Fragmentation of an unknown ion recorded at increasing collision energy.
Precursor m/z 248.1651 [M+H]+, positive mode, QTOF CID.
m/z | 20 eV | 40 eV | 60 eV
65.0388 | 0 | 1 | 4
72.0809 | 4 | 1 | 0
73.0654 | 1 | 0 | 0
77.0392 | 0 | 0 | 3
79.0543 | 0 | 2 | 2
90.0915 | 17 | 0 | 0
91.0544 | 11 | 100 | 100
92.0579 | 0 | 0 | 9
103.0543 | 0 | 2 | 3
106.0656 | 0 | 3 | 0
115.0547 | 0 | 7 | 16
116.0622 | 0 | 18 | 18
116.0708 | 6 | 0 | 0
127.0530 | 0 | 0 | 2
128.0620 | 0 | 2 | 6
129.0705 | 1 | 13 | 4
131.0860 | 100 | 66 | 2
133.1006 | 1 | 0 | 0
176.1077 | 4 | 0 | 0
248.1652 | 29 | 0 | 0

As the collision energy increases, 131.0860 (C10H11+) gives way to 91.0544 (C7H7+) as the dominant ion.
Note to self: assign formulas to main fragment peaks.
131.0860 C10H11+; 129.0705 C10H9+; 116.0622 C9H8+; 115.0547 C9H7+; 91.0544 C7H7+; 90.0915 C4H12NO+
Composition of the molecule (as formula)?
C15H21NO2
Name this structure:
2-cyclopropyl-N-(1-hydroxybutan-2-yl)-2-phenylacetamide
Connectivity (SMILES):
CCC(CO)NC(=O)C(c1ccccc1)C1CC1
